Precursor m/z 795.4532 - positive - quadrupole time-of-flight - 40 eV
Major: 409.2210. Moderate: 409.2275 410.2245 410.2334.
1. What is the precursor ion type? [2M+Na]+
2. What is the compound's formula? C21H30N4O3
